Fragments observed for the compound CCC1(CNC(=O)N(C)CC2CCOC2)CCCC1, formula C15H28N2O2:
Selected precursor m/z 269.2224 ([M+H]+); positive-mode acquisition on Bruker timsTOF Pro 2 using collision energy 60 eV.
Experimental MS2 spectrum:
{83.0496 = 100 (C5H7O+); 69.0694 = 88 (C5H9+); 67.0546 = 48 (C5H7+); 116.1076 = 40 (C6H14NO+); 82.0658 = 30 (C5H8N+); 83.0722 = 18 (C5H9N+); 65.0391 = 14 (C5H5+); 98.0971 = 11 (C6H12N+); 68.0487 = 11 (C4H6N+); 80.0476 = 7 (C5H6N+); 96.0811 = 6 (C6H10N+); 85.0652 = 6 (C5H9O+); 115.0489 = 4; 75.0555 = 4 (C2H7N2O+); 86.0966 = 4 (C5H12N+); 87.0544 = 3 (C3H7N2O+); 85.0513 = 3 (C4H7NO+)}
